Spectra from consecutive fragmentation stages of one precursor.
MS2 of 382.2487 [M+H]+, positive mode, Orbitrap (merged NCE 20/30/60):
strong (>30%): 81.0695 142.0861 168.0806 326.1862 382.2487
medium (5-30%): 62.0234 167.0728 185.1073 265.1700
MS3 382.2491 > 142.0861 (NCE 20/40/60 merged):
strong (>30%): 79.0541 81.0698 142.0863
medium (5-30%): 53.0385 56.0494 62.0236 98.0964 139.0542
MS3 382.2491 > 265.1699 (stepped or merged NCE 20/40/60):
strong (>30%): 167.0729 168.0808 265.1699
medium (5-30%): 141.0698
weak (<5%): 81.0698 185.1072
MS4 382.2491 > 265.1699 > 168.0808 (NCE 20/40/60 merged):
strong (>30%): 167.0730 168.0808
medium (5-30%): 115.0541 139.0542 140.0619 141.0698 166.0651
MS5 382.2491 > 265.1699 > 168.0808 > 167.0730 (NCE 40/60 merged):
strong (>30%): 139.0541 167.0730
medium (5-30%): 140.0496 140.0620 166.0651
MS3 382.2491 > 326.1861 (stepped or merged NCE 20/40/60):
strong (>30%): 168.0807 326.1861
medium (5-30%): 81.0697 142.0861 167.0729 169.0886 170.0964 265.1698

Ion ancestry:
C23H32N3O2+ -(C16H20N2)-> C7H12NO2+
C23H32N3O2+ -(C5H11NO2)-> C18H21N2+ -(C6H11N)-> C12H10N+ -(H)-> C12H9N+
C23H32N3O2+ -(C4H8)-> C19H24N3O2+
Formula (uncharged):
C23H31N3O2
Identify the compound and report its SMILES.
CC(C)(C)OC(=O)NC1CCC(NCc2cccc(-c3ccncc3)c2)CC1
Which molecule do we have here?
tert-Butyl ((1r,4r)-4-((3-(pyridin-4-yl)benzyl)amino)cyclohexyl)carbamate
